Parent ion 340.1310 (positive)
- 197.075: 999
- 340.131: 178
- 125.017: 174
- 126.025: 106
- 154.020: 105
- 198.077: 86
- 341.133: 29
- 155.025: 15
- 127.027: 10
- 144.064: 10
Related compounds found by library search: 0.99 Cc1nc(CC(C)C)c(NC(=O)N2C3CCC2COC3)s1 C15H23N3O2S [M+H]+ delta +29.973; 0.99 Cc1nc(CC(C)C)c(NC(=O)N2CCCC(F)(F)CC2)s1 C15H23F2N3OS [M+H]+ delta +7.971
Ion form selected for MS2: [M+H]+
So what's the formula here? C13H20F3N3O2S
Q: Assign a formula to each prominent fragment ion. 126.025 C5H6N2S+; 125.017 C5H5N2S+
Substructures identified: alcohol, urea, thiazole, trifluoromethyl
Resolved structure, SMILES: Cc1nc(CC(C)C)c(NC(=O)N(C)CC(O)C(F)(F)F)s1
MS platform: Bruker timsTOF Pro 2
Which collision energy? 20/40/60 eV combined
Collision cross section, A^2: 173.1
